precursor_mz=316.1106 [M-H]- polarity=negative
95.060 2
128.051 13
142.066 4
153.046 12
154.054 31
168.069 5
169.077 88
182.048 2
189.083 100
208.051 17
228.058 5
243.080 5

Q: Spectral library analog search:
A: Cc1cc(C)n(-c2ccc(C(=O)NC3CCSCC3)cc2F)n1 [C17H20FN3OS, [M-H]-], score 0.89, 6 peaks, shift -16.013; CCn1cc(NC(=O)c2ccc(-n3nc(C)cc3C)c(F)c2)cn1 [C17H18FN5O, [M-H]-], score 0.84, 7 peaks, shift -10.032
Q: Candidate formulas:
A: C16H16FN3O3 (+1.0 ppm), C18H20ClNO2 (-1.2 ppm), C14H18F3N3S (+1.6 ppm), C12H20F4NO2P (+3.5 ppm), C10H25Cl2N5S (-9.1 ppm); 50 CHNOPSFCl formulas within 10 ppm
Q: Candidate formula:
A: C16H16FN3O3
Q: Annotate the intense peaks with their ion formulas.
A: 189.083 C11H10FN2-, 169.077 C11H9N2-, 154.054 C10H6N2-
Q: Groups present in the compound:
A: carboxylic acid; amide; benzene ring; pyrazole; aryl fluoride
Q: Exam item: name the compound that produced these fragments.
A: 1-[4-(3,5-dimethyl-1H-pyrazol-1-yl)-3-fluorobenzamido]cyclopropane-1-carboxylic acid
Q: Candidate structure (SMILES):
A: Cc1cc(C)n(-c2ccc(C(=O)NC3(C(=O)O)CC3)cc2F)n1
Q: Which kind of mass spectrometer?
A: Bruker timsTOF Pro 2
Q: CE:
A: 40 eV
Q: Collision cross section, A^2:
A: 184.4
